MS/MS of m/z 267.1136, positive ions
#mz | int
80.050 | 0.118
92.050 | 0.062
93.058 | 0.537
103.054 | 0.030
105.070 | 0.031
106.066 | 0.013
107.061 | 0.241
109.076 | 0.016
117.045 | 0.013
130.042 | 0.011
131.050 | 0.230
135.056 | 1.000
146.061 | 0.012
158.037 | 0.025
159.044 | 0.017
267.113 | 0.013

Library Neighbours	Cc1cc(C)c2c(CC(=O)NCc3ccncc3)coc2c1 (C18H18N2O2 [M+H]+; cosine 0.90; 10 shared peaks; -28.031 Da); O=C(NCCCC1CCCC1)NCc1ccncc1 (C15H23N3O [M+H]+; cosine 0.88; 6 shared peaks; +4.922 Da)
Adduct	[M+H]+
Candidate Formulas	C11H17F3N2S (-0.5 ppm), C16H14N2O2 (+3.0 ppm), C14H19O3P (-3.2 ppm), C8H19ClN6S (-6.5 ppm), C12H20ClFO3 (-8.2 ppm); 20 CHNOPSFCl formulas within 10 ppm
Formula	C16H14N2O2
Precursor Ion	C16H15N2O2+
Fragments	135.056 C7H7N2O+, 131.050 C9H7O+, 107.061 C6H7N2+, 93.058 C6H7N+, 80.050 C5H6N+
Smiles	O=C(Cc1cc2ccccc2o1)NCc1ccncc1
Instrument	Bruker timsTOF Pro 2
Collision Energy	40 eV
Ccs	166.1
